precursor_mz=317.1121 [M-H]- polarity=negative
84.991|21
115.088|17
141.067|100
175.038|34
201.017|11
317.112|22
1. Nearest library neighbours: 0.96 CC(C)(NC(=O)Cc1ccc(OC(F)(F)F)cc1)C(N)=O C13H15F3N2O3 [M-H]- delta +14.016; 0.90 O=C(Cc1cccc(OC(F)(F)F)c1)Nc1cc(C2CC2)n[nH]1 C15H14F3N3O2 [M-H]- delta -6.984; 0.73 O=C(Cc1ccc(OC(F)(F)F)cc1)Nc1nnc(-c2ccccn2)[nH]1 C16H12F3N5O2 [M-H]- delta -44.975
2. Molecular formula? C14H17F3N2O3
3. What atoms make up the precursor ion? C14H16F3N2O3-
4. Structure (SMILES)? CC(C)NC(=O)CNC(=O)Cc1ccc(OC(F)(F)F)cc1
5. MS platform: Bruker timsTOF Pro 2
6. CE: 20 eV
7. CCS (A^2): 172.6
